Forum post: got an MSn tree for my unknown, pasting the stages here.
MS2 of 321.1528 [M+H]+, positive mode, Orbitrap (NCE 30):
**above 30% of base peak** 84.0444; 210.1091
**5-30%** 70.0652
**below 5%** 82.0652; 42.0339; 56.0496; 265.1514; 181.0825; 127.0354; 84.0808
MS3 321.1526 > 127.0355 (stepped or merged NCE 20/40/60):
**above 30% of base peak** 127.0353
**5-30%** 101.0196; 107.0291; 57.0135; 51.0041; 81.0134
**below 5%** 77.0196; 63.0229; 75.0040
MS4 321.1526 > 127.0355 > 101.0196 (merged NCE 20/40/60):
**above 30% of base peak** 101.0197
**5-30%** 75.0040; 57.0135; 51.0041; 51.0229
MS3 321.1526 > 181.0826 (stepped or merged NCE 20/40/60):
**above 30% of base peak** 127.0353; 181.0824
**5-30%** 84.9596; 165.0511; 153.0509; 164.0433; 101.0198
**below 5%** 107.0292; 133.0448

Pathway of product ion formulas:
C16H19F2N4O+ -(C9H14N4O)-> C7H5F2+ -(C2H2)-> C5H3F2+
C16H19F2N4O+ -(C5H8N4O)-> C11H11F2+
1. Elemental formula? C16H18F2N4O
2. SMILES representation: Cn1cc(C(=O)N2CCC(Cc3ccc(F)c(F)c3)CC2)nn1
3. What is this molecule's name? 4-[(3,4-difluorophenyl)methyl]-1-(1-methyl-1H-1,2,3-triazole-4-carbonyl)piperidine
